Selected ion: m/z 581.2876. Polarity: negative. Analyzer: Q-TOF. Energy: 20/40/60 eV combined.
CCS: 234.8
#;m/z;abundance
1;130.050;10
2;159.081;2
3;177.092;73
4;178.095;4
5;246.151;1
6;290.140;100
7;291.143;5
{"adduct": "[2M-H]-", "formula": "C16H21NO4", "fragments": "290.140 C16H20NO4-; 130.050 C5H8NO3-", "smiles": "N1(C(=O)CCc2ccc(C)cc2C)CCOCC1C(=O)O"}
